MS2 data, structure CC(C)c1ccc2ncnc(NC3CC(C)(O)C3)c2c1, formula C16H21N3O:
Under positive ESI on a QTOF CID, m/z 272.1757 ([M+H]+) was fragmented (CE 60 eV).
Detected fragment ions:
172.088 100 C10H10N3+
171.090 38 C11H11N2+
198.103 35 C12H12N3+
221.108 21 C15H13N2+
155.061 19 C10H7N2+
145.065 18
168.069 17 C11H8N2+
195.092 11 C13H11N2+
157.076 7 C10H9N2+
211.124 6 C14H15N2+
170.073 5 C10H8N3+
Ion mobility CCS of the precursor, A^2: 169.0
